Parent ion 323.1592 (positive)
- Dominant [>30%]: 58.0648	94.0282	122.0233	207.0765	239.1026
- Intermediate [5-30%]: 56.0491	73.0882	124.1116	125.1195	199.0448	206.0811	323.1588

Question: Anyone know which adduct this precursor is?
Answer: [M+H]+
Question: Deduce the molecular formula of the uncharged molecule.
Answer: C16H22N2O5
Question: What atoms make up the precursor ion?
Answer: C16H23N2O5+
Question: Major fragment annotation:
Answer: 239.1026 C11H15N2O4+, 207.0765 C10H11N2O3+, 122.0233 C6H4NO2+, 94.0282 C5H4NO+, 58.0648 C3H8N+
Question: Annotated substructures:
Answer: ester; amide; methoxy; pyridine
Question: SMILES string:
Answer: COC(=O)CCCNC(=O)c1ccnc(OC2CCOCC2)c1
Question: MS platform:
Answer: Orbitrap ID-X
Question: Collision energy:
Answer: stepped or merged NCE 15/20/30/60
